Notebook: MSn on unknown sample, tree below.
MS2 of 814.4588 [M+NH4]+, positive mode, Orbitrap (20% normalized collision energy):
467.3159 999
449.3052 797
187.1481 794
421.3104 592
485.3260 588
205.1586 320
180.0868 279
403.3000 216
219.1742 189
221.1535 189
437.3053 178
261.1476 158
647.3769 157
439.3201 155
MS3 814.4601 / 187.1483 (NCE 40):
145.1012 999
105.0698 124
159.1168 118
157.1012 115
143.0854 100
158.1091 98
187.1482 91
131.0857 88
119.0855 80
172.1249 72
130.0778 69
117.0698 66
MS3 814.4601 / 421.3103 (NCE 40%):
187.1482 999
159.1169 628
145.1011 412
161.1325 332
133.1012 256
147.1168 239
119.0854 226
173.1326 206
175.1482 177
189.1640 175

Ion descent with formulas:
C41H68NO15+, minus C27H49NO15 gives C14H19+
C41H68NO15+, minus C12H27NO13 gives C29H41O2+
FORMULA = C41H64O15
SMILES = CC1(C=O)CCC2(C(=O)OC3OC(CO)C(O)C(O)C3O)CCC3(C)C(=CCC4C5(C)CC(O)C(OC6OCC(O)C(O)C6O)C(C)(CO)C5CCC43C)C2C1
